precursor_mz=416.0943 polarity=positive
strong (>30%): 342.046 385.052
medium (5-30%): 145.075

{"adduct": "[M+H]+", "candidate_formulas": "C19H18ClN5O2S (+0.1 ppm), C11H19ClF5N5O2S (+0.5 ppm), C28H9N5 (+3.0 ppm), C9H25Cl2FN7O2PS (-4.6 ppm); 115 CHNOPSFCl formulas within 5 ppm", "formula": "C19H18ClN5O2S", "fragments": "385.052 C18H14ClN4O2S+, 342.046 C17H13ClN3OS+", "smiles": "CNC(=O)NC(=O)CSc1nnc(Cc2ccccc2)n1-c1ccc(Cl)cc1", "instrument": "Orbitrap ID-X", "collision_energy": "NCE 30"}
